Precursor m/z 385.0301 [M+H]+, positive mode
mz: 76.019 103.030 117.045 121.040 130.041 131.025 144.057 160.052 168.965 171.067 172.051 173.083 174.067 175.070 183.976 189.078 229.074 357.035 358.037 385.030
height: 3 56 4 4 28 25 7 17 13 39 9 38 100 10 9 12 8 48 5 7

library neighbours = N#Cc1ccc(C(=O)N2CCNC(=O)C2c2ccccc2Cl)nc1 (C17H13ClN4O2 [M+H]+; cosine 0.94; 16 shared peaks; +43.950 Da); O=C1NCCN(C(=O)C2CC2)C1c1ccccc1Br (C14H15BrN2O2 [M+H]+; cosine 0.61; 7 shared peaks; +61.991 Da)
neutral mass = 384.0222
formula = C17H13BrN4O2
smiles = N#Cc1ccc(C(=O)N2CCNC(=O)C2c2ccc(Br)cc2)nc1
instrument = Bruker timsTOF Pro 2
collision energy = 20/40/60 eV combined
ccs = 185.4
